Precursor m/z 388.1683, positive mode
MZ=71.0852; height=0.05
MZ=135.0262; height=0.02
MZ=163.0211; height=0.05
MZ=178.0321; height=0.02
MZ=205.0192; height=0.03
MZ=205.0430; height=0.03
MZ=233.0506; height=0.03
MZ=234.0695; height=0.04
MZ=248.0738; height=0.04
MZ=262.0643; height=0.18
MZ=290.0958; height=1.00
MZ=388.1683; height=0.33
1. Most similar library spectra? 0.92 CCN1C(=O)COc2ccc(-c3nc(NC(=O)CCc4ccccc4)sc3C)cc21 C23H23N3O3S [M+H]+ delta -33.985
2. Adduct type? [M+H]+
3. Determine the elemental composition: C20H25N3O3S
4. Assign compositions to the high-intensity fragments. 290.0958 C14H16N3O2S+; 262.0643 C12H12N3O2S+; 234.0695 C11H12N3OS+; 233.0506 C12H11NO2S+; 71.0852 C5H11+
5. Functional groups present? amide, lactam, benzene ring, thiazole
6. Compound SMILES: CCC(CC)C(=O)Nc1nc(-c2ccc3c(c2)N(CC)C(=O)CO3)c(C)s1
7. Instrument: Orbitrap ID-X, MSn scans merged into one pseudo-MS2
8. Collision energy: stepped or merged NCE 20/30/40/60
